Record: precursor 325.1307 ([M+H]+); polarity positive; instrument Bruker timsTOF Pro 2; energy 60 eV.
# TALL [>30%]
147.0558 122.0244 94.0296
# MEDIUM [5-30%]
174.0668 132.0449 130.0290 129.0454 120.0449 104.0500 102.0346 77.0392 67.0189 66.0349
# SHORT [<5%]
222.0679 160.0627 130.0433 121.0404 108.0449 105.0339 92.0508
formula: C17H16N4O3
smiles: CCN(Cc1nc2ccccc2c(=O)[nH]1)C(=O)c1cc[nH]c(=O)c1
